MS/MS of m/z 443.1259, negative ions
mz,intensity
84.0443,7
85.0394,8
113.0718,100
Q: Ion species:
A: [M+HCOO]-
Q: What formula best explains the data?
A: C18H24Cl2N4O2
Q: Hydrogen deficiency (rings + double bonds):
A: 8
Q: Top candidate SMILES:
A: O=C1CCN(C(=O)NC2CCN(Cc3ccc(Cl)c(Cl)c3)CC2)CCN1
Q: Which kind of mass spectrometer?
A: Bruker timsTOF Pro 2
Q: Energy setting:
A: 60 eV
Q: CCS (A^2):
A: 209.1
